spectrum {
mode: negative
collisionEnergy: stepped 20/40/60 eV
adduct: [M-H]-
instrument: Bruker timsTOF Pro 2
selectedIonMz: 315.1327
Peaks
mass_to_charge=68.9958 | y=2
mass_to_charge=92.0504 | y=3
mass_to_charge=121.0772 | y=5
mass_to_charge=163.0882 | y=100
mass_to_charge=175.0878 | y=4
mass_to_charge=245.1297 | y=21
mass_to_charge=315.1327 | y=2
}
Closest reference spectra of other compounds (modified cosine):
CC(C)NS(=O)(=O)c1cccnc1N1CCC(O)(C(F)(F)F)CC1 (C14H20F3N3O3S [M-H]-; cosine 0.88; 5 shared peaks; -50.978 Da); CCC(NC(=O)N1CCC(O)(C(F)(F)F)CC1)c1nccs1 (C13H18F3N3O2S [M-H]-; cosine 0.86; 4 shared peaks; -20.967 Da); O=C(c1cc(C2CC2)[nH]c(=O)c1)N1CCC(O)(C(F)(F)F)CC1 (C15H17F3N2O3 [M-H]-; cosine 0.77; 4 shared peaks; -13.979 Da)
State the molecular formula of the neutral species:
C15H19F3N2O2
Output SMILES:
O=C(C)Nc1ccccc1CN1CCC(O)(C(F)(F)F)CC1
